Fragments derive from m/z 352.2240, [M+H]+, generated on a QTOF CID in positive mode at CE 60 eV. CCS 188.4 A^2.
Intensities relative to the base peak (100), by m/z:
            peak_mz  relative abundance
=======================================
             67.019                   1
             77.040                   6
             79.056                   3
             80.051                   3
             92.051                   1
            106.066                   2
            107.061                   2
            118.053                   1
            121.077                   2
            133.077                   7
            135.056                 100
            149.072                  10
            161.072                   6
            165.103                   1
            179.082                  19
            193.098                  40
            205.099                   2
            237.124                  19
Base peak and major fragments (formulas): 237.124 C12H17N2O3+, 193.098 C10H13N2O2+, 179.082 C9H11N2O2+, 161.072 C9H9N2O+, 149.072 C8H9N2O+, 135.056 C7H7N2O+, 133.077 C8H9N2+, 77.040 C6H5+
Elemental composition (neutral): C18H29N3O4
Q: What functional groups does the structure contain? amide, alcohol, methoxy, pyrazole
Best-matching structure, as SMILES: COCCn1nc(C(=O)N2CC(C(C)(C)O)C2)c2c1C(C)OC(C)C2
